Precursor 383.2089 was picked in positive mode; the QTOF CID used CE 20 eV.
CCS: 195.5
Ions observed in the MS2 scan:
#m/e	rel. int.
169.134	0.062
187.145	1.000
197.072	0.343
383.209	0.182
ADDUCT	[M+H]+
FORMULA	C21H26N4O3
GROUPS	amide; alcohol; urea; benzene ring; pyridine; piperidine
SMILES	CN(C)C(=O)CC1(O)CCCN(C(=O)Nc2ccnc(-c3ccccc3)c2)C1
